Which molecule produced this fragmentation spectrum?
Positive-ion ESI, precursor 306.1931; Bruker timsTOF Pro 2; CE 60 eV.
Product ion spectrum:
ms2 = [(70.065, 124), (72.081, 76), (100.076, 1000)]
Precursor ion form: [M+H]+
What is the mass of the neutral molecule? 305.1852
Which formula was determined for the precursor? C15H24N5O2+
Peak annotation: 100.076 C5H10NO+; 72.081 C4H10N+; 70.065 C4H8N+
Fragment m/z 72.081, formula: C4H10N+
Loss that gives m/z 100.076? C10H14N4O
Telltale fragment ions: 100.076 = methylene-morpholinium
Which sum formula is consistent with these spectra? C15H23N5O2
Number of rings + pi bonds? 7
List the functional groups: amide, tertiary amine, aniline nitrogen, piperazine, morpholine, pyrimidine
Putative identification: 1-[4-(4-methylpyrimidin-2-yl)piperazin-1-yl]-2-(morpholin-4-yl)ethan-1-one
Write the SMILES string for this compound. Cc1ccnc(N2CCN(C(=O)CN3CCOCC3)CC2)n1
